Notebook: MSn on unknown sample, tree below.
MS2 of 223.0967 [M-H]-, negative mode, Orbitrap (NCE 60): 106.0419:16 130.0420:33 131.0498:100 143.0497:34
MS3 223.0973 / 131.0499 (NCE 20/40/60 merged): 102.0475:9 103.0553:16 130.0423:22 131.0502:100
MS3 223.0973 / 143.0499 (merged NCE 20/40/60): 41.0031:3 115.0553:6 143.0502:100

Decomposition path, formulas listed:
C12H15O4-, minus C3H8O3 gives C9H7O-
C12H15O4-, minus C2H8O3 gives C10H7O-
1. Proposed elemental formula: C12H16O4
2. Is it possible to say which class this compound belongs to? Phenylpropanoids and polyketides / Cinnamyl alcohols
3. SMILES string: CC(O)C(O)C=Cc1cccc(O)c1CO
4. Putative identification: Sordariol
5. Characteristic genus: Sordaria
